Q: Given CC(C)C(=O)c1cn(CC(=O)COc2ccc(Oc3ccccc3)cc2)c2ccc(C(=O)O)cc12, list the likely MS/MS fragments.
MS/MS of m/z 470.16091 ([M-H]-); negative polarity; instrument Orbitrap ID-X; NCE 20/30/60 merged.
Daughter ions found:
**+++ [above 30% of base peak]** 108.02174 [C6H4O2-] 185.06069 [C12H9O2-] 186.09244 [C12H12NO-] 230.08175 [C13H12NO3-] 470.15948 [C28H24NO6-]
**++ [5-30%]** 284.09190 [C16H14NO4-] 412.15382 [C26H22NO4-]
**+ [below 5%]** 157.06635 [C11H9O-] 240.10277 [C15H14NO2-] 242.08165 [C14H12NO3-] 256.09738 [C15H14NO3-] 271.08414 [C15H13NO4-]
